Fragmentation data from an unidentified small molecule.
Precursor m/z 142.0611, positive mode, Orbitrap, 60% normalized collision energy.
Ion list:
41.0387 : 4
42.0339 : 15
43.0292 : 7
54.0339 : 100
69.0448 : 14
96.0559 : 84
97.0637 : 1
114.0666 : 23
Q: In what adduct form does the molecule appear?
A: [M+H]+
Q: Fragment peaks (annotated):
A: 114.0666 C4H8N3O+; 96.0559 C4H6N3+
Q: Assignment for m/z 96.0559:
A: C4H6N3+
Q: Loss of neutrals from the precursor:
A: CO (carbon monoxide) to 114.0666, CH2O2 (formic acid (or H2O + CO)) to 96.0559
Q: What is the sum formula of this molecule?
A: C5H7N3O2
Q: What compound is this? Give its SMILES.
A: Cn1ncnc1CC(=O)O
